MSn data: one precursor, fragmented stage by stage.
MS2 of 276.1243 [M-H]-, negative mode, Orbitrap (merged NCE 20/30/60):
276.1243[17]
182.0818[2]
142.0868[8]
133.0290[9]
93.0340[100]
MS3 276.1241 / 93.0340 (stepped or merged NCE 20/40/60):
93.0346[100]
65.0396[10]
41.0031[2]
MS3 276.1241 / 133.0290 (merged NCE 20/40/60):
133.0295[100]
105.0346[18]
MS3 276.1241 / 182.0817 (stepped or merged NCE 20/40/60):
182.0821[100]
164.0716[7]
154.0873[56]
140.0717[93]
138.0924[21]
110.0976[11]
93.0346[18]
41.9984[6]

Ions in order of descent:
C15H18NO4-, minus C9H13NO3 gives C6H5O-
C15H18NO4-, minus C7H13NO2 gives C8H5O2-
C15H18NO4-, minus C6H6O gives C9H12NO3-
Formula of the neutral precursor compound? C15H19NO4
Inferred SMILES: CC1CCCN(C(=O)COc2ccccc2)C1C(=O)O
